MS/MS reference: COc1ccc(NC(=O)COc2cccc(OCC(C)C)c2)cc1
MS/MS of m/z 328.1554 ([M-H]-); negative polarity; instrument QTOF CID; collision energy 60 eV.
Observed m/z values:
Ion m/z	108.023	80.027	197.049	198.056	170.063	165.094	134.026
int	999	189	125	118	76	75	32
ion	C6H4O2-	C5H4O-	-	-	-	C10H13O2-	C7H4NO2-
Collision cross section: 180.8
